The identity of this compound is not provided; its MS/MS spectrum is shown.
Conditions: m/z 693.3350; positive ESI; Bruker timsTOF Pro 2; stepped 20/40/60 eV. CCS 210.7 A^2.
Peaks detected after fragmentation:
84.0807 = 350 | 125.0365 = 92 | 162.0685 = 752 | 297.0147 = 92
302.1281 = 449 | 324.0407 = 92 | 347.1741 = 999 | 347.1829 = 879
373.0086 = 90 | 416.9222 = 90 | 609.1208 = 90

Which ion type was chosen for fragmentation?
[2M+H]+
What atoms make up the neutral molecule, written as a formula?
C17H22N4O4
Enter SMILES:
c1cnn2c(=O)c(CC(=O)NC3(C(=O)OCC)CCCC3)c(C)[nH]c12
